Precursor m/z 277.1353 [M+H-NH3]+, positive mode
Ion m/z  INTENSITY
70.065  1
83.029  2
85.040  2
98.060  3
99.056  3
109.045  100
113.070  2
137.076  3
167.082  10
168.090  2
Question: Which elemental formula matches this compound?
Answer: C15H20FN3O2
Question: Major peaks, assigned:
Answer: 167.082 C8H11N2O2+; 109.045 C7H6F+
Question: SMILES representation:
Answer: CC(Cc1cccc(F)c1)C(=O)NC1CCN(C(N)=O)C1
Question: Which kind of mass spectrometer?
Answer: Bruker timsTOF Pro 2
Question: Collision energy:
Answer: 40 eV
Question: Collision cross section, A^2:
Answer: 157.1
